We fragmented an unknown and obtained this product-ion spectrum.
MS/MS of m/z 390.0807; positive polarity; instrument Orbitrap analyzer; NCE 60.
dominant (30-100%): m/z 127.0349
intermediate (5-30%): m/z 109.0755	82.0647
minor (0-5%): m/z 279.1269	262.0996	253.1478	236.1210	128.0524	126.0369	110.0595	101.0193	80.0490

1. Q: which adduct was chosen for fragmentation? [M+H]+
2. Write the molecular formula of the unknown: C19H14ClF2N3O2
3. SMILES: c1(-c2noc(C3CC(=O)N(Cc4ccc(F)cc4F)C3)n2)ccccc1Cl
